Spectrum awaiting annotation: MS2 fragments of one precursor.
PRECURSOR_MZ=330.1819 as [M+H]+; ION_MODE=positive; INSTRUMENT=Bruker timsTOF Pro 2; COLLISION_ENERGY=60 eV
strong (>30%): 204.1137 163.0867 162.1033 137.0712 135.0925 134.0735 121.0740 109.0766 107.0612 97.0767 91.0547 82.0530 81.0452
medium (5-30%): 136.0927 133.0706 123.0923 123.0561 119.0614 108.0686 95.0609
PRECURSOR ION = C18H24N3O3+
FRAGMENTS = 204.1137 C11H14N3O+; 162.1033 C9H12N3+; 137.0712 C7H9N2O+; 135.0925 C8H11N2+; 134.0735 C7H8N3+; 109.0766 C6H9N2+; 91.0547 C7H7+; 82.0530 C4H6N2+
FORMULA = C18H23N3O3
SMILES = CCn1ccnc1C1OCCC1NC(=O)COc1ccc(C)cc1
NAME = N-[(2S,3S)-2-(1-ethyl-1H-imidazol-2-yl)oxolan-3-yl]-2-(4-methylphenoxy)acetamide
